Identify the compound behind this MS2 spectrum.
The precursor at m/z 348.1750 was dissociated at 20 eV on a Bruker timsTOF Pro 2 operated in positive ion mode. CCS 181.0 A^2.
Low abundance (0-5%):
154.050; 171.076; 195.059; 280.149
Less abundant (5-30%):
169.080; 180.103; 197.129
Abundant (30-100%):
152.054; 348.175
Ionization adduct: [M+H]+. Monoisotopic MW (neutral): 347.1667. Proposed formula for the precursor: C18H26N3O2S+. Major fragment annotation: 197.129 C10H17N2O2+, 169.080 C8H13N2S+, 152.054 C8H10NS+. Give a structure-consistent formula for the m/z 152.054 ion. C8H10NS+. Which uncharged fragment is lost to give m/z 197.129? C8H9NS. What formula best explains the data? C18H25N3O2S. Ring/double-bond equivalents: 8. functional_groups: amide, piperidine, thiazole. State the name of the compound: 1-cyclopropanecarbonyl-N-[1-(2-cyclopropyl-1,3-thiazol-4-yl)ethyl]piperidine-3-carboxamide. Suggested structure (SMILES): CC(NC(=O)C1CCCN(C(=O)C2CC2)C1)c1csc(C2CC2)n1.
